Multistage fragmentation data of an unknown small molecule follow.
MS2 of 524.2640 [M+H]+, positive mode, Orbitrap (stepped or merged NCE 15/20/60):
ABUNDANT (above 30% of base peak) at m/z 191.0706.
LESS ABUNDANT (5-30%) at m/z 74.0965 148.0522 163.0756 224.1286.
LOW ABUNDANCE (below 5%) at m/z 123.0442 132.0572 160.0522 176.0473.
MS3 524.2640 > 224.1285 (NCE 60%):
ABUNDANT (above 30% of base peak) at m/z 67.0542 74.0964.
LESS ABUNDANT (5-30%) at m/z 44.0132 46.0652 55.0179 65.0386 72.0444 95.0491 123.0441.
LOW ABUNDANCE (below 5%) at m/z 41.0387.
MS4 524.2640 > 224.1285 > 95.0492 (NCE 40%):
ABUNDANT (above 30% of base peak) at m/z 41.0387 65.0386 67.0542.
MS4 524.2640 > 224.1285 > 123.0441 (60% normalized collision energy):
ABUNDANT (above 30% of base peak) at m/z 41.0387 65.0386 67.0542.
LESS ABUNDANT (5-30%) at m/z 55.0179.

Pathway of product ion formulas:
C30H38NO7+ -(C18H20O4)-> C12H18NO3+ -(C6H11NO2)-> C6H7O+
C30H38NO7+ -(C18H20O4)-> C12H18NO3+ -(C5H11NO)-> C7H7O2+
Question: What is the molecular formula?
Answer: C30H37NO7
Question: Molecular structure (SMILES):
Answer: CCN(CC)C(=O)CC(C)(C(=O)C=Cc1ccc(OC)c(OC)c1)C(=O)C=Cc1ccc(OC)c(OC)c1
Question: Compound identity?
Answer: TML-6
